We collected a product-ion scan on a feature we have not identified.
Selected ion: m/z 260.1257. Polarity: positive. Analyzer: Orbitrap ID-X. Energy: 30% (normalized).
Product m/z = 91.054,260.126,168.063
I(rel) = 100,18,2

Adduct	[M+H]+
Neutral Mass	259.1184
Precursor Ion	C13H17F3NO+
Fragments	91.054 C7H7+
Diagnostic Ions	91.054 = benzyl/tropylium
Formula	C13H16F3NO
Rdbe	5
Smiles	OCC1CN(Cc2ccccc2)CC1C(F)(F)F
